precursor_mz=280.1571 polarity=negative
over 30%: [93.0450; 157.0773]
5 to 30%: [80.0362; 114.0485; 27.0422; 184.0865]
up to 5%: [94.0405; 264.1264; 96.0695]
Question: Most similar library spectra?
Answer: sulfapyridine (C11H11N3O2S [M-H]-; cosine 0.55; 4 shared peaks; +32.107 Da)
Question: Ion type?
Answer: [M-H]-
Question: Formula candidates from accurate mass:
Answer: C16H19N5 (+1.2 ppm), C11H25FN3O2P (-8.8 ppm), C10H24ClN5O2 (+9.0 ppm), C12H25ClFN3O (-9.4 ppm), C9H24N5O3P (+9.6 ppm); 14 CHNOPSFCl formulas within 10 ppm
Question: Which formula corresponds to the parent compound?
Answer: C16H19N5
Question: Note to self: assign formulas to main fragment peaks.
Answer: 264.1264 C15H14N5-; 157.0773 C10H9N2-; 96.0695 C5H8N2-; 94.0405 C4H4N3-; 93.0450 C5H5N2-
Question: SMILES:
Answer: CC(NCc1cn(C)nc1-c1ccccc1)c1c[nH]cn1
Question: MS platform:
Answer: Bruker timsTOF Pro 2
Question: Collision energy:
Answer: 40 eV
Question: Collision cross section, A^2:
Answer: 173.1
